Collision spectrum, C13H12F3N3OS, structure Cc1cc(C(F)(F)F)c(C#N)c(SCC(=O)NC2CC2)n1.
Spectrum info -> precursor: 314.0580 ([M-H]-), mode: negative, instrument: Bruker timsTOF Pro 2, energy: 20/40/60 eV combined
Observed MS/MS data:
Dominant (above 30% of base peak) | 183.0176 [C8H2F3N2-]; 201.0285; 215.9978 [C8H3F3N2S-]; 217.0054 [C8H4F3N2S-]; 240.0754; 314.0581 [C13H11F3N3OS-]
Intermediate (5-30%) | 158.0220 [C7H3F3N-]; 163.0107 [C8HF2N2-]; 185.0330 [C8H4F3N2-]; 188.9869 [C7H2F3NS-]; 214.9900 [C8H2F3N2S-]; 229.0056 [C9H4F3N2S-]; 231.0209 [C9H6F3N2S-]; 257.0006 [C10H4F3N2OS-]
Minor (below 5%) | 194.9834 [C8HF2N2S-]; 204.0091 [C8H5F3NS-]
Collision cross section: 162.9
